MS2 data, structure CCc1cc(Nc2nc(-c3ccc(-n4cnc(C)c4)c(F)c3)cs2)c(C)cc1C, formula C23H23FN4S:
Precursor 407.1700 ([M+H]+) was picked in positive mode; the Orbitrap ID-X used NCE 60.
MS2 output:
{"mass_to_charge": [407.170, 392.147, 273.061, 248.066, 233.055, 221.055, 202.078, 201.082], "RelativeIntensity": [40, 23, 25, 89, 27, 35, 87, 100], "ion": ["C23H24FN4S+", "C22H21FN4S+", "C13H10FN4S+", "", "", "", "", ""]}
